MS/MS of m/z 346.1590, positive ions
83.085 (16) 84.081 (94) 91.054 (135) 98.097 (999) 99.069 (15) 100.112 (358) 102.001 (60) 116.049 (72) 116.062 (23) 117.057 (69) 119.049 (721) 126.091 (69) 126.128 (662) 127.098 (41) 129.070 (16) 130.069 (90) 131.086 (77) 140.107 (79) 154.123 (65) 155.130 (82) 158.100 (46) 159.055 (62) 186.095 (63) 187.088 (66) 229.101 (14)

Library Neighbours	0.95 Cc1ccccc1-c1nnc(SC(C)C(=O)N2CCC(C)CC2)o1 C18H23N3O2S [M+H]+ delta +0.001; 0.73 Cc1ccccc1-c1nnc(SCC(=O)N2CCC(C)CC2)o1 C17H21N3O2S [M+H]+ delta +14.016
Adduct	[M+NH4]+
Formula	C15H21FN2O3S
Fragments	126.128 C8H16N+; 119.049 C8H7O+; 98.097 C6H12N+
Groups	amide, sulfonamide, benzene ring, aryl fluoride
Smiles	CC(C)CCN(C(=O)c1cc(S(N)(=O)=O)ccc1F)C1CC1
Name	N-cyclopropyl-2-fluoro-N-(3-methylbutyl)-5-sulfamoylbenzamide
Instrument	Bruker timsTOF Pro 2
Collision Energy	40 eV
Ccs	187.1
